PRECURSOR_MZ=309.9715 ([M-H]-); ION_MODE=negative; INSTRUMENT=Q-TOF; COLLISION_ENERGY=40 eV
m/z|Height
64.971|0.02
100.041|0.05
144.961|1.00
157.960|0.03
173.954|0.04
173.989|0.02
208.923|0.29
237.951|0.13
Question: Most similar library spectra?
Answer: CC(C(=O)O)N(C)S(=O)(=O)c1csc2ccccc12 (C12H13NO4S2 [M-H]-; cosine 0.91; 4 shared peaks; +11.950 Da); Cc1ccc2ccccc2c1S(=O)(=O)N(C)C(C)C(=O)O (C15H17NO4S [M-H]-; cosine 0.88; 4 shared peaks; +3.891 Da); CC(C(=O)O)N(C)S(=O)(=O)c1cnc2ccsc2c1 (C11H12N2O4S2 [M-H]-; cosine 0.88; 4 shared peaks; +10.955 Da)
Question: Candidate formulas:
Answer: C9H2F5N3O2S (0.0 ppm), C10H11Cl2NO4S (+0.6 ppm), C11H7Cl2N5S (-3.7 ppm), C11H3ClF5NO2 (+4.9 ppm); 64 CHNOPSFCl formulas within 10 ppm
Question: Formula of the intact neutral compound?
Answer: C10H11Cl2NO4S
Question: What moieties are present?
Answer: carboxylic acid, sulfonamide, benzene ring, aryl chloride
Question: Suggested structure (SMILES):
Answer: OC(=O)C(C)N(C)S(=O)(=O)c1ccc(Cl)cc1Cl
